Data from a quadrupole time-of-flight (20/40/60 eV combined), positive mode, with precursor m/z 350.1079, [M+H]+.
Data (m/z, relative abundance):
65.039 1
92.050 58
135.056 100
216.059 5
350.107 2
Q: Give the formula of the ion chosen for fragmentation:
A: C17H18ClFN3O2+
Q: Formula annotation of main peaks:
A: 216.059 C10H12ClFNO+; 135.056 C7H7N2O+
Q: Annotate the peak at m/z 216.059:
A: C10H12ClFNO+
Q: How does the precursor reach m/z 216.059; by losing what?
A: C7H6N2O
Q: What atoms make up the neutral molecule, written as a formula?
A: C17H17ClFN3O2
Q: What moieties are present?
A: urea, benzene ring, pyridine, morpholine, aryl fluoride, aryl chloride
Q: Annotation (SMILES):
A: O=C(NCc1ccccn1)N1CCOC(c2ccc(F)c(Cl)c2)C1
